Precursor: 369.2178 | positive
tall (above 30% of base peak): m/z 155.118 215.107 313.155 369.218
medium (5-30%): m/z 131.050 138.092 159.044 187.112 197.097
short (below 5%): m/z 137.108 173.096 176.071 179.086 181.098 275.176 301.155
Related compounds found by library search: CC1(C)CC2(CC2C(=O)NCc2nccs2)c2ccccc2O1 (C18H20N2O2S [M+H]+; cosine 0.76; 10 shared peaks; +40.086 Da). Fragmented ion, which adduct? [M+H]+. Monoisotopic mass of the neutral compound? 368.2100. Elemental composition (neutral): C22H28N2O3. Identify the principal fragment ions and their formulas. 313.155 C18H21N2O3+; 215.107 C14H15O2+; 197.097 C14H13O+; 187.112 C13H15O+; 159.044 C10H7O2+; 155.118 C8H15N2O+; 138.092 C8H12NO+; 131.050 C9H7O+. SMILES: Cc1noc(C)c1C(C)CNC(=O)C1CC12CC(C)(C)Oc1ccccc12. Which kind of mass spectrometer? Bruker timsTOF Pro 2. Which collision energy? 20 eV. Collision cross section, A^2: 178.9.
